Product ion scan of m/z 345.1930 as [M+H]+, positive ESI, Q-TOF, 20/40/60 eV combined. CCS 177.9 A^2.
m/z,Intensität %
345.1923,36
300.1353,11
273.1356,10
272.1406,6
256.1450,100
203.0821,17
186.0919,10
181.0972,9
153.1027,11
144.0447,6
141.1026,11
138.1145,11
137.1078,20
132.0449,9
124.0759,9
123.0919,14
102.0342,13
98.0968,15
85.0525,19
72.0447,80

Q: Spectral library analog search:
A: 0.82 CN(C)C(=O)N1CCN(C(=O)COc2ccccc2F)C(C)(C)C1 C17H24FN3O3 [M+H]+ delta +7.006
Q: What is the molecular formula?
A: C18H24N4O3
Q: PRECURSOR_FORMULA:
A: C18H25N4O3+
Q: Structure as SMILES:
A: CN(C)C(=O)N1CCN(C(=O)COc2ccc(C#N)cc2)C(C)(C)C1
Q: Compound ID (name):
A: 4-[2-(4-cyanophenoxy)acetyl]-N,N,3,3-tetramethylpiperazine-1-carboxamide
